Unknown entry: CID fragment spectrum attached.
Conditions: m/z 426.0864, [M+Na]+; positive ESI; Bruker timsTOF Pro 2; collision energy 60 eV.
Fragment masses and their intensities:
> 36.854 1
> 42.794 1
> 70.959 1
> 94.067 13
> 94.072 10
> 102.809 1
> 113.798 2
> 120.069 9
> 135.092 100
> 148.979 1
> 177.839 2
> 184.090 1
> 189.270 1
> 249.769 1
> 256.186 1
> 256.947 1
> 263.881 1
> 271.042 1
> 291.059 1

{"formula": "C19H19Cl2N5O", "groups": "aniline nitrogen, benzene ring, pyrazole, aryl chloride", "smiles": "Cc1ccc(-n2ncc(NC3CCCc4c3cnn4C)c(Cl)c2=O)cc1Cl"}
